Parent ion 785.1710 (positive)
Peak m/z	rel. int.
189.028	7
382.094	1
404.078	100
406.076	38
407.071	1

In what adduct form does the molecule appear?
[2M+Na]+
State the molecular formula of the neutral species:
C17H17ClFN3O4
Instrument:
Bruker timsTOF Pro 2
Collision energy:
stepped 20/40/60 eV
Collision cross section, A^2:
255.6
